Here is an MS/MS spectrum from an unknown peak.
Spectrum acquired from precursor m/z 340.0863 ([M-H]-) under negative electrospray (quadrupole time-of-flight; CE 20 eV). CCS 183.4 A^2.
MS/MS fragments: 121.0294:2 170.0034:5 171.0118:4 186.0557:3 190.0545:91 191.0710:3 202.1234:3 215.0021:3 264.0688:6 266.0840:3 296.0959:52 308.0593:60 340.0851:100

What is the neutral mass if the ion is [M-H]-? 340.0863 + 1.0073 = 341.0936 Da.
Accurate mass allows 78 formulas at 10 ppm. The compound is C15H19NO6S (+0.8 ppm, 7 rings plus double bonds).
Main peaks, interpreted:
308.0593 C14H14NO5S-, loss of methanol (CH4O)
296.0959 C14H18NO4S-, loss of carbon dioxide (CO2)
264.0688 C13H14NO3S-, loss of C2H4O3
190.0545 C7H12NO3S-, loss of C8H6O3
170.0034 C7H6O3S-, loss of C8H12NO3
Which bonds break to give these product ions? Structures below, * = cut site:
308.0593 *c1ccc(C(=O)O)cc1S(=O)(=O)NC12CC1COC2(C)C
296.0959 *c1ccc(OC)c(S(=O)(=O)NC23CC2COC3(C)C)c1
264.0688 *c1ccc(*)c(S(=O)(=O)NC23CC2COC3(C)C)c1
190.0545 *S(=O)(=O)NC12CC1COC2(C)C
It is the C15H19NO6S compound drawn as COc1ccc(C(=O)O)cc1S(=O)(=O)NC12CC1COC2(C)C.
